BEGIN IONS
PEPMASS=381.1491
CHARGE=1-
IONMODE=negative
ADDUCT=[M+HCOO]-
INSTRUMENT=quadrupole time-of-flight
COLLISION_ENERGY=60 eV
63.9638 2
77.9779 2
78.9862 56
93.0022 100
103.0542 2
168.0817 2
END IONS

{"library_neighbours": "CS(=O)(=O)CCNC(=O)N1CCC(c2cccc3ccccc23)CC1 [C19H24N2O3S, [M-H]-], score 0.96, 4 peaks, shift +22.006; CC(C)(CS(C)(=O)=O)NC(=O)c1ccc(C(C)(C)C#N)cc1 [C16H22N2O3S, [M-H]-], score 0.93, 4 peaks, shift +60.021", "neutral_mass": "336.1508", "candidate_formulas": "C17H24N2O3S (+0.4 ppm), C17H22ClFN4 (-2.4 ppm), C8H23F2N6O4P (+6.7 ppm), C12H22ClFN6O2 (+9.6 ppm), C14H28N2O3S2 (-9.6 ppm); 50 CHNOPSFCl formulas within 10 ppm", "formula": "C17H24N2O3S", "fragments": "93.0022 C2H5O2S-, 78.9862 CH3O2S-", "smiles": "O=C(NCC1CC(c2ccccc2)C1)NC1CCCS(=O)(=O)C1"}
